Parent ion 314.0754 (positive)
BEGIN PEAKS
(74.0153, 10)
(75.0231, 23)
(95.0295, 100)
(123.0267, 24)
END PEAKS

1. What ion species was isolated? [M+H]+
2. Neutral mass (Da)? 313.0674
3. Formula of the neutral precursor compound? C13H10F3N3O3
4. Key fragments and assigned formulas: 75.0231 C6H3+
5. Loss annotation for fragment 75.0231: C7H8F3N3O3
6. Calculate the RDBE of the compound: 9
7. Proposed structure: Cn1ccnc(NC(=O)c2ccccc2OC(F)(F)F)c1=O
8. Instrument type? Bruker timsTOF Pro 2
9. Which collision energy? 60 eV
10. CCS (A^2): 159.6
